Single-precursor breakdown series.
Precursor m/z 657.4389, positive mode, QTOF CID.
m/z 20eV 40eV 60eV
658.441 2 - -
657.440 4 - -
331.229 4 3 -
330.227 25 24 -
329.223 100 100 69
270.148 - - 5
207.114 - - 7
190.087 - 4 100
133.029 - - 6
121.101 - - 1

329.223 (C20H29N2O2+) is most intense at low collision energy but is overtaken by 190.087 (C11H12NO2+) at high collision energy.
Adduct	[2M+H]+
Formula	C20H28N2O2
Name	3-(2-cyclopentylpyrrolidine-1-carbonyl)-N-ethyl-N-methylbenzamide
Smiles	CCN(C)C(=O)c1cccc(C(=O)N2CCCC2C2CCCC2)c1
